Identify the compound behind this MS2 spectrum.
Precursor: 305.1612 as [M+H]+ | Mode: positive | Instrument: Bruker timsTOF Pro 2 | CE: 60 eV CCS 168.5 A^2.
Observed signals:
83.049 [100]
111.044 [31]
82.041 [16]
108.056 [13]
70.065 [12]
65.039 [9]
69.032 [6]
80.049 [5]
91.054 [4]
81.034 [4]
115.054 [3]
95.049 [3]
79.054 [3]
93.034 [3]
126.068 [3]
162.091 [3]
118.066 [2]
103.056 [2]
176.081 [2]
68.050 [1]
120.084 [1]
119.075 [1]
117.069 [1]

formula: C15H20N4O3
groups: amide; alcohol; tertiary amine; pyrrolidine; furan; pyrazole
smiles: CC(=O)Nc1ccn(C2CCN(Cc3ccc(CO)o3)C2)n1
